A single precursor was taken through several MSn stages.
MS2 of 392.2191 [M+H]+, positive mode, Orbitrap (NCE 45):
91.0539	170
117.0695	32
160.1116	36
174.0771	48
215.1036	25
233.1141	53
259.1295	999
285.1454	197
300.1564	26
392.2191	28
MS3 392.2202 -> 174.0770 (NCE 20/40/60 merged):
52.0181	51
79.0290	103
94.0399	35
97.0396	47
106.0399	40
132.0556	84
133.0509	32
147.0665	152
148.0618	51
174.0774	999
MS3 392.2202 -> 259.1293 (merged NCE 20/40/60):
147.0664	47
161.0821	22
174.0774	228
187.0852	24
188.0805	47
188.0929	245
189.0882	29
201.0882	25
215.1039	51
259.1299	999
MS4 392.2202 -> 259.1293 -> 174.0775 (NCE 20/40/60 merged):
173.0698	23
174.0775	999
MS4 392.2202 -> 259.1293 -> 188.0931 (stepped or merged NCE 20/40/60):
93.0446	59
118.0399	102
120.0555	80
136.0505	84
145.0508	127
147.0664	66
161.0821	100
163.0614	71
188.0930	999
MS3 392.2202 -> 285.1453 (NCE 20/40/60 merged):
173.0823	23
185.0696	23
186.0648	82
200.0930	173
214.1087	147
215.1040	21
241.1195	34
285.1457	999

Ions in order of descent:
C21H26N7O+ -(C13H18N2O)-> C8H8N5+
C21H26N7O+ -(C9H11N)-> C12H15N6O+ -(C4H7NO)-> C8H8N5+
C21H26N7O+ -(C9H11N)-> C12H15N6O+ -(C3H5NO)-> C9H10N5+
C21H26N7O+ -(C7H9N)-> C14H17N6O+
FORMULA	C21H25N7O
SMILES	c1ccc(CN2CCN(c3nc(N4CCOCC4)c4nccnc4n3)CC2)cc1
NAME	2-(4-benzylpiperazin-1-yl)-4-(morpholin-4-yl)pteridine
